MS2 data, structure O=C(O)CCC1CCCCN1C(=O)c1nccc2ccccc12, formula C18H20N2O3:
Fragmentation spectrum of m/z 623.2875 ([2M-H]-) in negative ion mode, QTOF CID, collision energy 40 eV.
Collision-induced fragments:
{128.0494, 3} <C9H6N->;{128.0530, 3};{267.1502, 16} <C17H19N2O->;{311.1395, 100} <C18H19N2O3->
CCS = 239.5
